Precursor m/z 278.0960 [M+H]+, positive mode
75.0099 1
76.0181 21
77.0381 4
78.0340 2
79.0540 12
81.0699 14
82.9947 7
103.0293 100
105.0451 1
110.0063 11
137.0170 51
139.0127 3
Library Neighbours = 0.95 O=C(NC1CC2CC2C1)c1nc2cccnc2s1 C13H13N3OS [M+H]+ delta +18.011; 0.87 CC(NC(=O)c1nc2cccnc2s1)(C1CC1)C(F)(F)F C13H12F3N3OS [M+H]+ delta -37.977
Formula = C13H15N3O2S
Fragments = 137.0170 C6H5N2S+; 81.0699 C6H9+; 79.0540 C6H7+
Rdbe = 8
Groups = amide; alcohol; pyridine; thiazole
Smiles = O=C(NC1CCC(O)CC1)c1nc2cccnc2s1
Name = N-[(1r,4r)-4-hydroxycyclohexyl]-[1,3]thiazolo[5,4-b]pyridine-2-carboxamide
Instrument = Bruker timsTOF Pro 2
Collision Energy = 60 eV
Ccs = 172.4
